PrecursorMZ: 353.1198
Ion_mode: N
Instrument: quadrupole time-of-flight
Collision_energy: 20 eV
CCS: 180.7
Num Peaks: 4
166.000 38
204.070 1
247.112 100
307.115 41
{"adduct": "[M+HCOO]-", "formula": "C12H24N2O3S2", "groups": "amide, sulfonamide, thioether", "smiles": "CCC(CC)C(=O)NCCS(=O)(=O)N1CCSCC1", "name": "2-ethyl-N-[2-(thiomorpholine-4-sulfonyl)ethyl]butanamide"}
